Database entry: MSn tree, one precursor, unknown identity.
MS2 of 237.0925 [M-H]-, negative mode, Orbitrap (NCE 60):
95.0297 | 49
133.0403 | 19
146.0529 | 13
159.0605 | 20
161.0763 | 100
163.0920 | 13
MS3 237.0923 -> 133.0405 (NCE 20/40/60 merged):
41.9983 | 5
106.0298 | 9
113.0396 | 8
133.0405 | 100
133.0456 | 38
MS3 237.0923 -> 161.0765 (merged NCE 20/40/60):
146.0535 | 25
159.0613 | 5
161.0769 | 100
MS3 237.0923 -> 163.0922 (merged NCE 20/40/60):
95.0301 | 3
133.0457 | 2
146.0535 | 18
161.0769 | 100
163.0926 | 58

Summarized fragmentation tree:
C13H14FO3- -(C2H4O3)-> C11H10F-
C13H14FO3- -(C2H2O3)-> C11H12F-
Q: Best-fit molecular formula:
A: C13H15FO3
Q: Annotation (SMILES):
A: O=C(O)C1(Cc2ccc(F)cc2)CCOCC1
